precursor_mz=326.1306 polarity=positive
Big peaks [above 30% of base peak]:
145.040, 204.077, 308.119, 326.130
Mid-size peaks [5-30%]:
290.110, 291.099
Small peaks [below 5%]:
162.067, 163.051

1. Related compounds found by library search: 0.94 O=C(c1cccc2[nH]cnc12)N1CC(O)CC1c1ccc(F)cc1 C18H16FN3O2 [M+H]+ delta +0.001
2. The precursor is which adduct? [M+H]+
3. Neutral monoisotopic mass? 325.1227
4. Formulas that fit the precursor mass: C18H16FN3O2 (+2.1 ppm), C21H15N3O (+5.6 ppm), C15H20FN3O2S (-8.3 ppm), C9H19F4N3O5 (-8.5 ppm); 46 CHNOPSFCl formulas within 10 ppm
5. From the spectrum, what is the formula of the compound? C18H16FN3O2
6. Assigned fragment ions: 308.119 C18H15FN3O+; 291.099 C17H13N3O2+; 290.110 C18H13FN3+; 204.077 C10H10N3O2+; 145.040 C8H5N2O+
7. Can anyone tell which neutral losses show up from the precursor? H2O (water) to 308.119; H4O2 (two waters) to 290.110
8. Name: 1-(1H-1,3-benzodiazole-4-carbonyl)-5-(3-fluorophenyl)pyrrolidin-3-ol
9. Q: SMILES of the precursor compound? O=C(c1cccc2[nH]cnc12)N1CC(O)CC1c1cccc(F)c1
10. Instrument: Bruker timsTOF Pro 2
11. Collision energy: 20 eV
12. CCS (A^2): 174.1
